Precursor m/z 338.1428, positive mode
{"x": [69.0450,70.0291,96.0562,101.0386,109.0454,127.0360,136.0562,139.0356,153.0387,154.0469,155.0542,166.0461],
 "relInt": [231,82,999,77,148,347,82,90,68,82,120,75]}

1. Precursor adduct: [M+H]+
2. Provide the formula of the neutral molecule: C15H17F2N5O2
3. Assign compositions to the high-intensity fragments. 155.0542 C8H7F2N+, 127.0360 C7H5F2+, 109.0454 C7H6F+, 96.0562 C4H6N3+, 69.0450 C3H5N2+
4. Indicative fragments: 109.0454 = fluorobenzyl
5. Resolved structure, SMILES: Cn1cnc(CNC(=O)N2CCOC(c3ccc(F)c(F)c3)C2)n1
6. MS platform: Bruker timsTOF Pro 2
7. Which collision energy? 60 eV
8. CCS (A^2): 172.8
